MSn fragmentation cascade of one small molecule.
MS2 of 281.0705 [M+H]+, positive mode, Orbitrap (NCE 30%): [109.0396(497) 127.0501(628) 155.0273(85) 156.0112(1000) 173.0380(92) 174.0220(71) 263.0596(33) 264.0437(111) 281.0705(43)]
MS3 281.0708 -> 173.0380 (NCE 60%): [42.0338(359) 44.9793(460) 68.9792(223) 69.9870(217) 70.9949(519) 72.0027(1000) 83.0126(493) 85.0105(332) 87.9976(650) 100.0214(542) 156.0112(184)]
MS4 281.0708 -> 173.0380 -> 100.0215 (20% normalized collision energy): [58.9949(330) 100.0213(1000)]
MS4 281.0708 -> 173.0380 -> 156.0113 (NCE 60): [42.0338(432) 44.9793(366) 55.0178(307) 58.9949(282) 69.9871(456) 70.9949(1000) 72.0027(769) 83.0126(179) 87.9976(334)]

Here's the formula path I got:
C11H13N4O3S+ -(C5H4N2O)-> C6H9N2O2S+ -(C2H3NO2)-> C4H6NS+
C11H13N4O3S+ -(C5H4N2O)-> C6H9N2O2S+ -(H3N)-> C6H6NO2S+
FORMULA: C11H12N4O3S
SMILES: Cc1cc(C(=O)NCc2nc(C)c(C(=O)O)s2)n[nH]1
